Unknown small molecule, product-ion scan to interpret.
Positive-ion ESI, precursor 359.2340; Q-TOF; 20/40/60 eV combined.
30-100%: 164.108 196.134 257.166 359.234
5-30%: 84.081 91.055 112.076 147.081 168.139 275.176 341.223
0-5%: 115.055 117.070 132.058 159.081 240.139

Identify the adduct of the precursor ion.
[M+H]+
Neutral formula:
C21H30N2O3
What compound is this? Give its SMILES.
COc1cccc(C2(NC(=O)C3CCCN(C(=O)C(C)(C)C)C3)CC2)c1
